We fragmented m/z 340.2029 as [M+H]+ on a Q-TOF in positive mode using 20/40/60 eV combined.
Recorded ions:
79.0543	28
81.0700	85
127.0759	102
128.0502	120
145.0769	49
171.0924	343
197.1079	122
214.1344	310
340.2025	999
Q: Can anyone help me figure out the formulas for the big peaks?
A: 214.1344 C13H16N3+; 197.1079 C13H13N2+; 171.0924 C11H11N2+; 145.0769 C9H9N2+; 128.0502 C9H6N+; 127.0759 C7H11O2+; 81.0700 C6H9+
Q: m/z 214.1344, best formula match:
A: C13H16N3+
Q: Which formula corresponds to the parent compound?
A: C20H25N3O2
Q: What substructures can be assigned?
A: amide; aniline nitrogen; benzene ring; pyridine; piperazine
Q: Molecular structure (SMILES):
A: C1CN(C(=O)C2CCOC(C)C2)CCN1c1ccc2ccccc2n1
